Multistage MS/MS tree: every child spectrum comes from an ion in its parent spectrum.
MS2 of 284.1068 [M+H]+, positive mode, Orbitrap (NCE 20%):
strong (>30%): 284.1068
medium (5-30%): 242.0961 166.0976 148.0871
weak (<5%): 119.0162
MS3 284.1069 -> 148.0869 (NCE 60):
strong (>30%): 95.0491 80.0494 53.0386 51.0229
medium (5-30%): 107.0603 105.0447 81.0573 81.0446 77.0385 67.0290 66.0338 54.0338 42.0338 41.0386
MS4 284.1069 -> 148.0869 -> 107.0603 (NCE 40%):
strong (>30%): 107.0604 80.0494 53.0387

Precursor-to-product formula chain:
C12H18N3O3S+ -(C4H8O3S)-> C8H10N3+ -(C2H3N)-> C6H7N2+
Q: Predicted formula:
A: C12H17N3O3S
Q: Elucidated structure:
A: C(C)(=O)Nc1cc(C2CC2)nn1C1CCS(=O)(=O)C1
